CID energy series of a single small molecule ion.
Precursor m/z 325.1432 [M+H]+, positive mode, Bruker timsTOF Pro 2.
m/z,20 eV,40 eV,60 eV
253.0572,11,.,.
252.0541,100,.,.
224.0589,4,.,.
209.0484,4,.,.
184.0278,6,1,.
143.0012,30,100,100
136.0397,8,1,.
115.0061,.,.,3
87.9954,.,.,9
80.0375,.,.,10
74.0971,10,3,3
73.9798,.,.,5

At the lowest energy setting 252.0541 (C11H11ClN3O2+) is the base peak; at the highest, 143.0012 (C5H4ClN2O+) is.
Chemical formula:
C15H21ClN4O2
Structure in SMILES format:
CCN(CC)C(CNC(=O)c1c(Cl)cnn1C)c1ccco1
Title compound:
4-chloro-N-[2-(diethylamino)-2-(furan-2-yl)ethyl]-1-methyl-1H-pyrazole-5-carboxamide
